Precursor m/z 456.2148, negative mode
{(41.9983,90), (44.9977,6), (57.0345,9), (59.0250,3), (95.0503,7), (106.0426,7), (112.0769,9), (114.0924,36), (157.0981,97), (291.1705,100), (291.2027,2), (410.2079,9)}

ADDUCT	[M+HCOO]-
FORMULA	C23H29N3O4
DIAGNOSTIC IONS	41.9983 = cyanate
SMILES	COc1ccc(CCNC(=O)NC2CCCC(OC(=O)Nc3ccccc3)C2)cc1
INSTRUMENT	Orbitrap ID-X, MSn scans merged into one pseudo-MS2
COLLISION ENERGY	NCE 15/20/40/60 merged
